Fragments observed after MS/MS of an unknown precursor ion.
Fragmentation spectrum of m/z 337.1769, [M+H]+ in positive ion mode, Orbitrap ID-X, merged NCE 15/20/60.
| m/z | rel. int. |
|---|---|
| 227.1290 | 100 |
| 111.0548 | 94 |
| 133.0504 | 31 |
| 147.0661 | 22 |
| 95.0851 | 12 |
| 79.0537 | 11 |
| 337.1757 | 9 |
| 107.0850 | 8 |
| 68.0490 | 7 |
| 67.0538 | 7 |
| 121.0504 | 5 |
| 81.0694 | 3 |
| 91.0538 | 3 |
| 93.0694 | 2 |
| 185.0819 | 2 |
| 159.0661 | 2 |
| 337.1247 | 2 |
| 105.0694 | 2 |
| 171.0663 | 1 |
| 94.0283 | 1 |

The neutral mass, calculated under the [M+H]+ assumption, is 337.1769 - 1.0073 = 336.1696 Da.
We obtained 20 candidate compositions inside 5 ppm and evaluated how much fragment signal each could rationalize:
C18H20N6O -0.7 ppm, 100%
C10H24N8O3S +1.2 ppm, 80%
C17H24N2O5 +3.3 ppm, 80%
C15H21FN6O2 -4.1 ppm, 100%
Tied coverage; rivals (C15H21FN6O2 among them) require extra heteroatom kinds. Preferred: C18H20N6O, -0.7 ppm, RDBE 12.
The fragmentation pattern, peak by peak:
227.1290 C13H15N4+, loss of C5H6N2O
147.0661 C7H7N4+, loss of C11H14N2O
133.0504 C6H5N4+, loss of C12H16N2O
111.0548 C5H7N2O+, loss of C13H14N4
107.0850 C8H11+, loss of C10H10N6O
95.0851 C7H11+, loss of C11H10N6O
79.0537 C6H7+, loss of C12H14N6O
Observed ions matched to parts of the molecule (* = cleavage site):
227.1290 *CC12CCCC1CN(c1nccc(C#N)n1)C2
147.0661 *CN(C*)c1nccc(C#N)n1
111.0548 *Oc1nccc(C)n1
Formula C18H20N6O - structure Cc1ccnc(OCC23CCCC2CN(c2nccc(C#N)n2)C3)n1.
